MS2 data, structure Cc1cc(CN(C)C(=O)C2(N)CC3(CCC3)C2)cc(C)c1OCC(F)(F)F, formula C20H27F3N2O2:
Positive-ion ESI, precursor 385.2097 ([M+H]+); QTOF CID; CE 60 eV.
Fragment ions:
77.039:6 79.055:3 91.055:59[C7H7+] 93.070:3 103.055:3 105.070:14[C8H9+] 106.078:57[C8H10+] 115.055:3 119.086:4 133.065:5 134.073:87 217.084:100[C11H12F3O+]
CCS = 194.8
